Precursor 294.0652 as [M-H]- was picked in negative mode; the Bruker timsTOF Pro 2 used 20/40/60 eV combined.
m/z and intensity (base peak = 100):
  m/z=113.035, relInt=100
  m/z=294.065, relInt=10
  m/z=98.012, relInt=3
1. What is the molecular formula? C13H14ClN3O3
2. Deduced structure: CN1CC(=O)N(CCC(=O)Nc2cccc(Cl)c2)C1=O
3. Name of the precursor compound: N-(3-chlorophenyl)-3-(3-methyl-2,5-dioxoimidazolidin-1-yl)propanamide
